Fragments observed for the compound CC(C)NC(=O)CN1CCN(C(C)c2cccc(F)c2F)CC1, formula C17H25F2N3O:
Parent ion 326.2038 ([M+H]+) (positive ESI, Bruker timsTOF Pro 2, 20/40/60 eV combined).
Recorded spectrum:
70.0652 75
75.0229 31
84.0681 38
91.0546 46
97.0763 51
99.0921 558
101.0389 212
115.0359 42
121.0452 113
139.0358 23
141.0517 611
184.1444 27
186.1607 244
239.1361 223
326.2046 999
